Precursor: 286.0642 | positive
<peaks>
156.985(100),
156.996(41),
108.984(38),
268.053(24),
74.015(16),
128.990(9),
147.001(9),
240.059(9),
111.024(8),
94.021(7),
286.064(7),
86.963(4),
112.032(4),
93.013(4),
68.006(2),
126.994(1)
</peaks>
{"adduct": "[M+H]+", "formula": "C13H13ClFNO3", "smiles": "O=C(O)C1CCCN(C(=O)c2cc(Cl)ccc2F)C1", "instrument": "Orbitrap ID-X, MSn scans merged into one pseudo-MS2", "collision_energy": "merged NCE 20/30/40/60"}
